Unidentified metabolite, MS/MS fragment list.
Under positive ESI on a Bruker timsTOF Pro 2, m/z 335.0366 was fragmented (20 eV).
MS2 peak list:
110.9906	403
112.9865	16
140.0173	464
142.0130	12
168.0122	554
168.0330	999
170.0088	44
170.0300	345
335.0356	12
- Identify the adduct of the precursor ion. [M+H]+
- Based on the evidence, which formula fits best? C14H11ClN4O2S
- What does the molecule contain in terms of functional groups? amide; benzene ring; thiophene; pyrazole; aryl chloride
- Structure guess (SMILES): O=C(CNC(=O)c1ccsc1)Nc1n[nH]c2c(Cl)cccc12
